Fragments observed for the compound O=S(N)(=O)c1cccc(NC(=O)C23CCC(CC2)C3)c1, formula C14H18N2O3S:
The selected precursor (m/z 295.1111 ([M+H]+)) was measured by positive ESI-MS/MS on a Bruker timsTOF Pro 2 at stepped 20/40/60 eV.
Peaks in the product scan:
67.0543=88 (C5H7+)
93.0703=57 (C7H9+)
95.0857=1000 (C7H11+)
123.0808=802 (C8H11O+)
214.1234=892 (C14H16NO+)
278.0850=174 (C14H16NO3S+)
295.1120=563 (C14H19N2O3S+)
Ion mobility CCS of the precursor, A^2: 174.6
